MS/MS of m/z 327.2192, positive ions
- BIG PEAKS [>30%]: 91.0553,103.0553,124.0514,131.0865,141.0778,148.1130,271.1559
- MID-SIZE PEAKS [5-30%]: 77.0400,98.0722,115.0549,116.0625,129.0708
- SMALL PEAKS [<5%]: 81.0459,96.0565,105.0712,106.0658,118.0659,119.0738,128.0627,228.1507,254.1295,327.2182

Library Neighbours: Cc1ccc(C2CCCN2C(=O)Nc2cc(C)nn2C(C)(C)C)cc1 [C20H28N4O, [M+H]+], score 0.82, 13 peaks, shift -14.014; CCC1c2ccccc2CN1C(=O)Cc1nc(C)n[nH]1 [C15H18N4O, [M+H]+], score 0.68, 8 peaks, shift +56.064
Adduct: [M+H]+
Candidate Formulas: C16H27FN4O2 (+0.4 ppm), C19H26N4O (+3.9 ppm), C12H23FN10 (+8.6 ppm); 19 CHNOPSFCl formulas within 10 ppm
Formula: C19H26N4O
Precursor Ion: C19H27N4O+
Smiles: Cc1cc(NC(=O)NCC2(c3ccccc3)CC2)n(C(C)(C)C)n1
Instrument: Bruker timsTOF Pro 2
Collision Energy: stepped 20/40/60 eV
Ccs: 184.4
